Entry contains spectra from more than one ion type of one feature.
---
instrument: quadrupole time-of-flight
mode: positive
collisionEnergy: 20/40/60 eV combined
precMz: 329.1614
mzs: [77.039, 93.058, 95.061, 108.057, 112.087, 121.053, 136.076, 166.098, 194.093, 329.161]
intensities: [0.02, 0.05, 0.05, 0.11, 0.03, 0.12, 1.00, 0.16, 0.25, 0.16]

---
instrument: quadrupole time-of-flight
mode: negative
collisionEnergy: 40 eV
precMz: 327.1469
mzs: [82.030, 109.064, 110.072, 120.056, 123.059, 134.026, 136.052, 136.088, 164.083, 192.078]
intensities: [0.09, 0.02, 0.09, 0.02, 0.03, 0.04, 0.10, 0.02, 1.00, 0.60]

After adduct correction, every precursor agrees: 328.1541 from 329.1614 as [M+H]+; 328.1542 from 327.1469 as [M-H]-.
Q: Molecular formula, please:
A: C17H20N4O3
Q: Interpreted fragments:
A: from the [M-H]- precursor, 192.078 C9H10N3O2-, 164.083 C8H10N3O-, 136.052 C6H6N3O-, 110.072 C5H8N3-, 82.030 C4H4NO-
Q: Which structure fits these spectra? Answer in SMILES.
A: c1(C)[nH]nc(C)c1NC(=O)C1CC(=O)N(c2ccc(OC)cc2)C1
